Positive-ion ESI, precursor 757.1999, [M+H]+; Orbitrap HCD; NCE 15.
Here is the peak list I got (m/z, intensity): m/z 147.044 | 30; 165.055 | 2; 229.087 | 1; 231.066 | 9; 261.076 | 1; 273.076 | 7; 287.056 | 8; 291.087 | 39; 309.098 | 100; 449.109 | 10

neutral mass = 756.1902
precursor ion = C36H37O18+
fragments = 449.109 C21H21O11+; 309.098 C15H17O7+; 291.087 C15H15O6+; 287.056 C15H11O6+; 273.076 C15H13O5+; 231.066 C13H11O4+; 147.044 C9H7O2+
diagnostic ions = 147.044 = coumaroyl acylium
formula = C36H36O18
rdbe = 19
class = Flavonoids / Flavonoid glycosides
np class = Shikimates and Phenylpropanoids / Flavonoids / Flavonols
groups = ester, phenol, alcohol, glycoside, benzene ring
smiles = c1cc(C=CC(=O)OC2C(Oc3c(-c4ccc(O)cc4)oc4cc(OC5OC(CO)C(O)C(O)C5O)cc(O)c4c3=O)OC(CO)C(O)C2O)ccc1O
reported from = Ononis vaginalis, Allium victorialis
